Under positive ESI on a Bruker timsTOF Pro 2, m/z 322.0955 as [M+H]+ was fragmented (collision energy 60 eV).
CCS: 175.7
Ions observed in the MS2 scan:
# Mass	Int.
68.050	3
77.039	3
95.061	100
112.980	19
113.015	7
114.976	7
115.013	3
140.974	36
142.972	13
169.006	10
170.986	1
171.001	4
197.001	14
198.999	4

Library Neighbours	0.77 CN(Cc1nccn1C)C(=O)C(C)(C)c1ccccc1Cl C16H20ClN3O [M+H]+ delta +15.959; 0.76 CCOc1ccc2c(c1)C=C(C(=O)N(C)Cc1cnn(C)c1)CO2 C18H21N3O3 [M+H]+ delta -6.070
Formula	C15H16ClN3O3
Precursor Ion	C15H17ClN3O3+
Fragments	197.001 C9H6ClO3+, 169.006 C8H6ClO2+, 140.974 C6H2ClO2+, 113.015 C6H6Cl+, 112.980 C5H2ClO+, 95.061 C5H7N2+, 77.039 C6H5+
Smiles	N(C)(Cc1cnn(C)c1)C(=O)c1cc(Cl)c2c(c1)OCCO2
